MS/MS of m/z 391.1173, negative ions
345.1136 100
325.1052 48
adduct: [M+HCOO]-
candidate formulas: C15H20F6S (+0.3 ppm), C15H23FN2O2S2 (+1.7 ppm), C16H23ClO6 (+2.3 ppm), C12H25Cl2FN4S (+8.7 ppm); 86 CHNOPSFCl formulas within 10 ppm
formula: C15H23FN2O2S2
rdbe: 5
smiles: C(O)(CCSC)C(=O)NCC1CC(F)CN1Cc1cccs1
name: N-{[(2S,4S)-4-fluoro-1-[(thiophen-2-yl)methyl]pyrrolidin-2-yl]methyl}-2-hydroxy-4-(methylsulfanyl)butanamide
instrument: Bruker timsTOF Pro 2
collision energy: 20 eV
ccs: 192.7
